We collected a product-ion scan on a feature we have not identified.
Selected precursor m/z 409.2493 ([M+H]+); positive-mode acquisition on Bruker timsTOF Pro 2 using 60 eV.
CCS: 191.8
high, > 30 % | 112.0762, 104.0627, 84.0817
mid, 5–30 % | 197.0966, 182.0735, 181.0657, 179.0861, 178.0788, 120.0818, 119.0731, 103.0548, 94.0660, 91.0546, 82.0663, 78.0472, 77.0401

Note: [M+H]+ assumed; M = 409.2493 - 1.0073 = 408.2420 Da.
Exam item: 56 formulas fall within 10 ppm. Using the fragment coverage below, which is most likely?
C25H32N2O3 +1.8 ppm, 98%
C19H33N6O2P +4.3 ppm, 94%
C18H29FN8O2 +5.6 ppm, 94%
C20H30F2N6O -7.1 ppm, 98%
Equal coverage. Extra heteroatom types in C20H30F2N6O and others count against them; C25H32N2O3 stands (+1.8 ppm, RDBE 11).
What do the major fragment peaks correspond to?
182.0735 C13H10O+, loss of C12H23N2O2
179.0861 C14H11+, loss of C11H22N2O3
178.0788 C14H10+, loss of C11H23N2O3
112.0762 C6H10NO+, loss of C19H23NO2
104.0627 C8H8+, loss of C17H25N2O3
103.0548 C8H7+, loss of C17H26N2O3
94.0660 C6H8N+, loss of C19H25NO3
84.0817 C5H10N+, loss of C20H23NO3; tetrahydropyridinium (piperidine type)
82.0663 C5H8N+, loss of C20H25NO3
Annotated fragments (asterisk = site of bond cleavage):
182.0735 *c1ccc(COc2ccccc2)cc1
104.0627 *Cc1ccc(C*)cc1
103.0548 *Cc1ccc(C*)cc1
84.0817 *C1CCN(*)CC1
Verdict: CC(C)(C)C(=O)N1CCC(C(=O)NCc2ccc(COc3ccccc3)cc2)CC1 (formula C25H32N2O3).
